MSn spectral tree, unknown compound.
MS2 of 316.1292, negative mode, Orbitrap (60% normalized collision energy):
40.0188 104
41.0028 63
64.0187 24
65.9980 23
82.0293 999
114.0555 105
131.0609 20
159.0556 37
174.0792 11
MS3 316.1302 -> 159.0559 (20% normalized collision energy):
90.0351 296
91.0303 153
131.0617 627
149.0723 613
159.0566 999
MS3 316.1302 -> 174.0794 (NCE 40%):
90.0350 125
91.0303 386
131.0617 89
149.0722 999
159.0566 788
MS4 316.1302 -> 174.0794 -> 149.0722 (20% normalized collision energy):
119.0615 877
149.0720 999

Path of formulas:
C16H18N3O4- -(C7H11NO3)-> C9H7N2O-
C16H18N3O4- -(C6H8NO3)-> C10H10N2O- -(C2H)-> C8H9N2O-
Adduct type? [M-H]-
Suggest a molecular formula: C16H19N3O4
Propose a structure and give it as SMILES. C(=O)(O)C1CCCN1C(=O)c1cc(C)n(-c2cc(C)on2)c1C
